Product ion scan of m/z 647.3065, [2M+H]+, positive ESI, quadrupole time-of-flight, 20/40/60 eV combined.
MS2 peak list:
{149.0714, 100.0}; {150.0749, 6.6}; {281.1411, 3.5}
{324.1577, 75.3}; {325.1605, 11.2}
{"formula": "C16H17N7O", "fragments": "324.1577 C16H18N7O+, 149.0714 C8H9N2O+", "groups": "amide, benzene ring, pyrazole", "smiles": "Cn1nnnc1-c1cccc(NC(=O)c2[nH]nc3c2CCCC3)c1"}
